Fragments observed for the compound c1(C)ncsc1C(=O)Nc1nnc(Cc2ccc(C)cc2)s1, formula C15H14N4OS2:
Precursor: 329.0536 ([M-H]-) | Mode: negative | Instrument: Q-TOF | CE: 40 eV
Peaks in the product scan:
MZ 166.0080 INT 100
MZ 98.0072 INT 21
MZ 70.9963 INT 9
